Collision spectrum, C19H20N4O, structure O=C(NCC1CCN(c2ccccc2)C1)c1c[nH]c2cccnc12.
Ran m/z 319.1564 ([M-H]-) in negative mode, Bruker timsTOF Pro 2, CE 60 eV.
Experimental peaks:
- 116.0388 | 6%
- 117.0464 | 100%
- 142.0409 | 14%
CCS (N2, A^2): 185.3
